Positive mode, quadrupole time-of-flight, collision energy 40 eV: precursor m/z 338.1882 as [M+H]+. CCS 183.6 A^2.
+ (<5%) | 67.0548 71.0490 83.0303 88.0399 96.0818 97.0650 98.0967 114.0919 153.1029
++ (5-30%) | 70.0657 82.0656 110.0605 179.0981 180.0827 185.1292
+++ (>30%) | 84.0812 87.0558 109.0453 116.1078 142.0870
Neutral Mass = 337.1802
Candidate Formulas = C17H24FN3O3 (+2.2 ppm), C15H21F2N7 (-5.1 ppm), C20H23N3O2 (+5.6 ppm), C10H21F2N9O2 (+6.8 ppm), C14H28FN3O3S (-7.8 ppm); 31 CHNOPSFCl formulas within 10 ppm
Formula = C17H24FN3O3
Precursor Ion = C17H25FN3O3+
Rdbe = 7
Smiles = COC1CCCN(C(=O)NCCNC(=O)Cc2ccc(F)cc2)C1
Name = 2-(4-fluorophenyl)-N-{2-[(3-methoxypiperidine-1-carbonyl)amino]ethyl}acetamide
